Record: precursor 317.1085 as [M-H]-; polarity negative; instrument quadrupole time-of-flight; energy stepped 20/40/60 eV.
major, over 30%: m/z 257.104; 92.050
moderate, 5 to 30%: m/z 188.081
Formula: C15H18N4O2S
Smiles: CC1NC(C(=O)N2CCSCC2)=NN(c2ccccc2)C1=O
